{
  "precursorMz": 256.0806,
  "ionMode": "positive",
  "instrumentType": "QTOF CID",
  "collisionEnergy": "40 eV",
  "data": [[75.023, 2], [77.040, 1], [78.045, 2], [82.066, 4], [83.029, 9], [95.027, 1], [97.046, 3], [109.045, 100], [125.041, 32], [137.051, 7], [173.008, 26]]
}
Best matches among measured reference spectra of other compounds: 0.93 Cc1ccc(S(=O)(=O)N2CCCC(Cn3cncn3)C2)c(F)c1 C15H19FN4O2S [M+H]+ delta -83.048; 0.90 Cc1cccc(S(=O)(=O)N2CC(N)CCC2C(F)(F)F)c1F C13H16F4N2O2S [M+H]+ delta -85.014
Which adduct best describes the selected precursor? [M+H-CH3OH]+
Which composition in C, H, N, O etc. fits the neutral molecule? C13H18FNO3S
Identify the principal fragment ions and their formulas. 173.008 C7H6FO2S+; 137.051 C4H11NO2S+; 109.045 C7H6F+; 97.046 C6H6F+; 82.066 C5H8N+
From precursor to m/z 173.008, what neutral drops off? C5H9N
Write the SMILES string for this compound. COC1CCN(S(=O)(=O)c2ccc(C)cc2F)CC1
Substance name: 1-(2-fluoro-4-methylbenzenesulfonyl)-4-methoxypiperidine
